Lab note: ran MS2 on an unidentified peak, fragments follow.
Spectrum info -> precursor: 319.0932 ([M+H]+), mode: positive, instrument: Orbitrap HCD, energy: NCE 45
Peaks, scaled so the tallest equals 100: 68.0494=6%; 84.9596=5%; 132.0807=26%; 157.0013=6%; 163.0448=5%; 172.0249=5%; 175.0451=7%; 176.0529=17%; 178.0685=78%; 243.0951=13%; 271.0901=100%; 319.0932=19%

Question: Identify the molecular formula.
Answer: C16H18N2OS2
Question: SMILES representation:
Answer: CSc1nc2c(c(=O)n1-c1cc(C)cc(C)c1)SC(C)C2
